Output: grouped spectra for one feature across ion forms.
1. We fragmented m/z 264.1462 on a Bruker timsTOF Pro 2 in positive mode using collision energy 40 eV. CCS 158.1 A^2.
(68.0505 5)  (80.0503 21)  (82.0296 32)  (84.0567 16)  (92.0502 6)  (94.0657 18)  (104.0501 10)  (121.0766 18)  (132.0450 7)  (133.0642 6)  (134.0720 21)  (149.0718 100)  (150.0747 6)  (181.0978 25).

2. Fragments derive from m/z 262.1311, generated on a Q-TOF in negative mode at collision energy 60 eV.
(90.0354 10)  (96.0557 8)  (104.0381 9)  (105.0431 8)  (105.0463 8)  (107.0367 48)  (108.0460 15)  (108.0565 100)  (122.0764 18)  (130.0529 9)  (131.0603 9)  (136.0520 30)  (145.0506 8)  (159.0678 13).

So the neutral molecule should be 263.1389 from 264.1462 as [M+H]+, 263.1384 from 262.1311 as [M-H]-.
formula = C12H17N5O2
fragments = from the [M-H]- precursor, 159.0678 C8H7N4-; 136.0520 C6H6N3O-; 108.0565 C5H6N3-; 108.0460 C6H6NO-; 107.0367 C4H3N4-
smiles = COC1CC(c2nc(C)n[nH]2)N(Cc2ccno2)C1
name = 5-[(2S,4R)-4-methoxy-1-[(1,2-oxazol-5-yl)methyl]pyrrolidin-2-yl]-3-methyl-1H-1,2,4-triazole
